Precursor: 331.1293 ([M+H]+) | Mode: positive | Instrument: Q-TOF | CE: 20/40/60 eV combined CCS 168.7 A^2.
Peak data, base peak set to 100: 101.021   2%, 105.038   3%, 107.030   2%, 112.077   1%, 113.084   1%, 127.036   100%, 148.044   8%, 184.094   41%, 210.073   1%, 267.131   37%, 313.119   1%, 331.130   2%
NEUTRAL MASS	330.1214
FORMULA	C15H20F2N2O2S
SMILES	C(c1c(F)cccc1F)N(C(=O)NC(C)CS(C)=O)C1CC1
